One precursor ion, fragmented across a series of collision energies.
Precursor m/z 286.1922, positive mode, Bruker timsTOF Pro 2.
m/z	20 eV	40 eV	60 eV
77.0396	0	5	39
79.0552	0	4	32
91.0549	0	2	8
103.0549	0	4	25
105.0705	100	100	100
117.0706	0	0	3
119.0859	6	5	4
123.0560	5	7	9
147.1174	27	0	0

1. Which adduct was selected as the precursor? [M+H]+
2. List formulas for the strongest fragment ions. 147.1174 C11H15+; 105.0705 C8H9+; 103.0549 C8H7+; 79.0552 C6H7+; 77.0396 C6H5+
3. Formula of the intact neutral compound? C17H23N3O
4. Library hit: 1,5-dimethyl-N-{[2-(2-methylpropyl)phenyl]methyl}-1H-pyrazole-3-carboxamide
5. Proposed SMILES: Cc1cc(C(=O)NCc2ccccc2CC(C)C)nn1C
